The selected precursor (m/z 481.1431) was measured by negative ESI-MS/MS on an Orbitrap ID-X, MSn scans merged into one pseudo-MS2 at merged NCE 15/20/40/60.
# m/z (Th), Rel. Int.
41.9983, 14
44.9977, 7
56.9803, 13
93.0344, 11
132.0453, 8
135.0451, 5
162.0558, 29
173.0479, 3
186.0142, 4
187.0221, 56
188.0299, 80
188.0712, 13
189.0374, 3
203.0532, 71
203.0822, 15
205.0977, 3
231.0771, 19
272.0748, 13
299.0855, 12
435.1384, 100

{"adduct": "[M+HCOO]-", "neutral_mass": "436.1457", "candidate_formulas": "C22H26F2N2OS2 (-1.3 ppm), C24H24N2O4S (-1.8 ppm), C16H26ClFN6O3S (-2.4 ppm), C17H21F5N6S (-4.5 ppm), C21H34Cl2OS2 (+4.8 ppm); 120 CHNOPSFCl formulas within 5 ppm", "formula": "C24H24N2O4S", "fragments": "435.1384 C24H23N2O4S-, 203.0532 C12H11OS-, 188.0299 C11H8OS-", "smiles": "COc1ccc(-c2cc(C(=O)N3CCN(C(=O)c4cccc(O)c4)CC3)sc2C)cc1"}
